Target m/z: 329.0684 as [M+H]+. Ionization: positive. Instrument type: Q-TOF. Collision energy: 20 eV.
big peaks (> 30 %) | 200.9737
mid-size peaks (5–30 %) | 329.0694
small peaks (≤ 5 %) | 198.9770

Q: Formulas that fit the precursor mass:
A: C17H13ClN2O3 (-1.1 ppm), C8H15F3O10 (-1.9 ppm), C16H10F2N4S (+5.2 ppm), C10H17F5O2S2 (+6.4 ppm), C10H15F2N2O6P (-7.5 ppm); 92 CHNOPSFCl formulas within 10 ppm
Q: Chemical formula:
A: C17H13ClN2O3
Q: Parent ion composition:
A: C17H14ClN2O3+
Q: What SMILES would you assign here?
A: CNC(=O)c1ccc(NC(=O)c2coc3ccccc23)c(Cl)c1
